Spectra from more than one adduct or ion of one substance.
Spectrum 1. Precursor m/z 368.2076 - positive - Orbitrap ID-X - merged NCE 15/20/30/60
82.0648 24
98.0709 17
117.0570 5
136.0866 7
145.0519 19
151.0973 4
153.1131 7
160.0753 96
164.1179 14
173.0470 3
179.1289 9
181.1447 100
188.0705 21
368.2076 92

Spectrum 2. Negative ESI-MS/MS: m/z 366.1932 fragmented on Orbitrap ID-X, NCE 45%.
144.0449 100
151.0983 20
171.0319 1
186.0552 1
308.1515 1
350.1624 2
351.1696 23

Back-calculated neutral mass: 367.2003 from 368.2076 as [M+H]+, 367.2005 from 366.1932 as [M-H]-.
Formula	C20H25N5O2
Fragments	from the [M+H]+ precursor, 188.0705 C11H10NO2+; 181.1447 C9H17N4+; 160.0753 C10H10NO+; 98.0709 C4H8N3+; 82.0648 C5H8N+
Smiles	CCn1cnnc1C1CCN(C(=O)Cc2c[nH]c3ccc(OC)cc23)CC1
Name	1-[4-(4-ethyl-4H-1,2,4-triazol-3-yl)piperidin-1-yl]-2-(5-methoxy-1H-indol-3-yl)ethan-1-one
